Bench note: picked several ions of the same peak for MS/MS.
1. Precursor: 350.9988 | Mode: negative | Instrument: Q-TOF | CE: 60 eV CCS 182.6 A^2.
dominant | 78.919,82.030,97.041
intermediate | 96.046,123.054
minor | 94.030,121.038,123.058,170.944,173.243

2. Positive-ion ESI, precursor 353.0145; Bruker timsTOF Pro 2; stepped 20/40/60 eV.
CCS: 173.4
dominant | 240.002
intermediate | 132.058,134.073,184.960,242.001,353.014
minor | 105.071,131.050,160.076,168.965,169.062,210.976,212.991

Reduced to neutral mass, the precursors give 352.0061 from 350.9988 as [M-H]-, 352.0072 from 353.0145 as [M+H]+.
Write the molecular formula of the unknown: C14H13BrN2O4. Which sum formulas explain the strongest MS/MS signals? from the [M-H]- precursor, 170.944 C6H4BrO-, 123.058 C6H7N2O-, 97.041 C4H5N2O-, 82.030 C4H4NO-, 78.919 Br-. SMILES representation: O=C(O)c1coc(CN2CCOc3ccc(Br)cc3C2)n1.
